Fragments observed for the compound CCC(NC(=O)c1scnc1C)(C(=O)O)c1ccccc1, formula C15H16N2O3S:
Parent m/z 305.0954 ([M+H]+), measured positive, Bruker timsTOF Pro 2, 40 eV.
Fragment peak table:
{"peakList": {"73.011": 18, "100.022": [100, "C4H6NS+"], "117.070": [10, "C9H9+"], "126.001": [31, "C5H4NOS+"], "134.097": [31, "C9H12N+"], "143.028": [99, "C5H7N2OS+"], "160.076": [16, "C10H10NO+"], "259.089": [13, "C14H15N2OS+"]}}
CCS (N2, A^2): 172.0
